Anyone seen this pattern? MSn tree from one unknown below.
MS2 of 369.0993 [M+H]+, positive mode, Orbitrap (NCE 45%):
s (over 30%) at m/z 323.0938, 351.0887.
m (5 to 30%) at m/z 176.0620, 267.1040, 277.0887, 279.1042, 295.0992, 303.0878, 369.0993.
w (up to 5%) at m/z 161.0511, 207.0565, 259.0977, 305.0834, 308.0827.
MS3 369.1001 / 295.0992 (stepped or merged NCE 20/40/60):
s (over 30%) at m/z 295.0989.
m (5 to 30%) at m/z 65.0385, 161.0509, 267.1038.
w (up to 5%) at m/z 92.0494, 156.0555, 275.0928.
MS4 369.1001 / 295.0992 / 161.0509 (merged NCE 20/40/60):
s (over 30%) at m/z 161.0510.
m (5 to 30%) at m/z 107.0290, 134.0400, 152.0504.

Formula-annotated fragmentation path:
C18H14FN4O4+, minus C2H2O3 gives C16H12FN4O+
{"formula": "C18H13FN4O4", "smiles": "O=C(O)c1ccc(Nc2nc(Nc3cccc(C(=O)O)c3)ncc2F)cc1"}
